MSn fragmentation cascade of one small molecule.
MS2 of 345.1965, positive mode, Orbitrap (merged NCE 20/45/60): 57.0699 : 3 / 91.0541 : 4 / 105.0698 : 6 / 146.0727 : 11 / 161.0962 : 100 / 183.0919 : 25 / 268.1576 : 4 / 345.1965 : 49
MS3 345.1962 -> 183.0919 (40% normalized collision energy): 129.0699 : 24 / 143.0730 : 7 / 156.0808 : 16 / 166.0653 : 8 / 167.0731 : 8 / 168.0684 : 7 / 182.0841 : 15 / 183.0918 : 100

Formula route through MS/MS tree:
C23H25N2O+ -(C11H14O)-> C12H11N2+
adduct	[M+H]+
formula	C23H24N2O
smiles	c1cccc(Nc2ccc(NC(=O)c3ccc(C(C)(C)C)cc3)cc2)c1
